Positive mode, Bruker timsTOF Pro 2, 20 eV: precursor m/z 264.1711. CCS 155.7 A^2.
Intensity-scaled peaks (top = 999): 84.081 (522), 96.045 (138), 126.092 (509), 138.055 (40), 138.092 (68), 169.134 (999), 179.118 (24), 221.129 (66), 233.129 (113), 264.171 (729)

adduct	[M+H]+
neutral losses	CH5N (methylamine) to 233.129
formula	C14H21N3O2
groups	amide; secondary amine; pyridine; piperidine
smiles	C(=O)(CCNC)N1CCC(Oc2ccccn2)CC1
name	3-(methylamino)-1-[4-(pyridin-2-yloxy)piperidin-1-yl]propan-1-one
